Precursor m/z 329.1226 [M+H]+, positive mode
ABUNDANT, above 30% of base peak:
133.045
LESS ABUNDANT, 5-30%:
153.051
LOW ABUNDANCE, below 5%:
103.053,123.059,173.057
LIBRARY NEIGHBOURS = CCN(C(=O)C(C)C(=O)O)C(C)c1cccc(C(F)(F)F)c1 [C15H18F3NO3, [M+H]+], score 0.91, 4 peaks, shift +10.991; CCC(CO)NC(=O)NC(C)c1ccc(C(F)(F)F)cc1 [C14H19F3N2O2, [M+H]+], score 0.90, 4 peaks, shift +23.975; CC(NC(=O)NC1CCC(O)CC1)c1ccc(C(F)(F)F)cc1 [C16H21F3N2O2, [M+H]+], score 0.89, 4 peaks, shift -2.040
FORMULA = C14H15F3N4O2
PRECURSOR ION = C14H16F3N4O2+
RDBE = 8
GROUPS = urea; benzene ring; trifluoromethyl
SMILES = c1(CNC(=O)NCc2ccccc2CC(F)(F)F)noc(C)n1
INSTRUMENT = Bruker timsTOF Pro 2
COLLISION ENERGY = 60 eV
CCS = 167.8
